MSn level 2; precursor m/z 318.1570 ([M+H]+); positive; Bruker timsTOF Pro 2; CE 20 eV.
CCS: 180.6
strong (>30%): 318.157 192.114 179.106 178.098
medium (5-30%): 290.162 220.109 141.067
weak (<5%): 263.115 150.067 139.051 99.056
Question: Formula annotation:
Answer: C15H19N5O3
Question: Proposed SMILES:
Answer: CCn1nc2c(cc1=O)CN(CC(=O)Nc1cc(C)on1)CC2
